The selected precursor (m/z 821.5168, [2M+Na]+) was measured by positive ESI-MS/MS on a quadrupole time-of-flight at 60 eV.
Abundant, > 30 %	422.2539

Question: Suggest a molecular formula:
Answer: C22H33N5O2
